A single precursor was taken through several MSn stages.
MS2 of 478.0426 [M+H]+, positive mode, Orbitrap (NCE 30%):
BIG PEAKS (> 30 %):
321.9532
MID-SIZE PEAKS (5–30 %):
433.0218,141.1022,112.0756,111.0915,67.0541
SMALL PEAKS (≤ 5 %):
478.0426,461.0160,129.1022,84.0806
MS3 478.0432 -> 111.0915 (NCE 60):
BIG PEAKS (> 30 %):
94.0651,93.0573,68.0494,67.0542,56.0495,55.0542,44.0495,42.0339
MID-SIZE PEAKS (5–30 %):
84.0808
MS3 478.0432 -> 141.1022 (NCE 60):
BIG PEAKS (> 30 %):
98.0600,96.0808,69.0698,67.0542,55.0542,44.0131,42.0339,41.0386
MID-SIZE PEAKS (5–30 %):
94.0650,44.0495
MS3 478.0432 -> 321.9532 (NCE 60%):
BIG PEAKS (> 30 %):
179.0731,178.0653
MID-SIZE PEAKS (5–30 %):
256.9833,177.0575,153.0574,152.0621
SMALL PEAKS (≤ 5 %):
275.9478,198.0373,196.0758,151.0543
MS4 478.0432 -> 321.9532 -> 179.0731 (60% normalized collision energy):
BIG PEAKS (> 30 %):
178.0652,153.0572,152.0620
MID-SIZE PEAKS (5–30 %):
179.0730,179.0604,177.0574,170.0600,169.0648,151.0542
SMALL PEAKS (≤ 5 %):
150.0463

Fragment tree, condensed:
C20H21BrN3O4S+ -(C14H10BrNO4S)-> C6H11N2+
C20H21BrN3O4S+ -(C13H8BrNO3S)-> C7H13N2O+
C20H21BrN3O4S+ -(C7H12N2O2)-> C13H9BrNO2S+
formula: C20H20BrN3O4S
class: Organoheterocyclic compounds / Benzothiazines
smiles: NC(=O)C1CCN(C(=O)CN2c3ccc(Br)cc3-c3ccccc3S2(=O)=O)CC1
name: 1-[(9-BROMO-5,5-DIOXIDO-6H-DIBENZO[C,E][1,2]THIAZIN-6-YL)ACETYL]-4-PIPERIDINECARBOXAMIDE
